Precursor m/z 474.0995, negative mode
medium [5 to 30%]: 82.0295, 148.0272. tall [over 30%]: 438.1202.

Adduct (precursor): [M+Cl]-. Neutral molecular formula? C23H22ClN3O4. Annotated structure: Cc1onc(-c2ccccc2Cl)c1C(=O)Nc1ccc2c(c1)OCC(C)(C)C(=O)N2C. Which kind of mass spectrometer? Orbitrap ID-X, MSn scans merged into one pseudo-MS2. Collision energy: stepped or merged NCE 15/20/40/60.
